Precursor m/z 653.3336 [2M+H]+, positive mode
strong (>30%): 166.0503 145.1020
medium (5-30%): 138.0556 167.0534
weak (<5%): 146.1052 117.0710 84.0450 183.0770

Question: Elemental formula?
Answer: C19H22N2O3
Question: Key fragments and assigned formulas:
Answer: 166.0503 C8H8NO3+; 145.1020 C11H13+; 138.0556 C7H8NO2+
Question: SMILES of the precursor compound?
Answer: n1(CC(=O)NC2(C)CCCc3ccccc32)c(C)cc(O)cc1=O
Question: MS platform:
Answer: Bruker timsTOF Pro 2
Question: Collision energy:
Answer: 60 eV
Question: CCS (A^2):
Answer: 251.1
